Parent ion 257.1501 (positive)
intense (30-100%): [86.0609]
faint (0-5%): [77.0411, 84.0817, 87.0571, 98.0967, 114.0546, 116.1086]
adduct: [M+H]+
formula: C12H20N2O4
fragments: 114.0546 C5H8NO2+; 98.0967 C6H12N+; 86.0609 C4H8NO+
groups: amide; lactam; morpholine
smiles: CC1CN(C(=O)CN2CCOCC2=O)CCCO1
instrument: Bruker timsTOF Pro 2
collision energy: 60 eV
ccs: 156.2
